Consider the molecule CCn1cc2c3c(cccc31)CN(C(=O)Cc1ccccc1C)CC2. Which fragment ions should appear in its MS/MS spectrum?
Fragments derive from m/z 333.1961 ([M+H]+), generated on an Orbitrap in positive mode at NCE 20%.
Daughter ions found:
(105.070,32)
(172.112,188)
(184.112,122)
(201.139,645)
(333.196,1000)
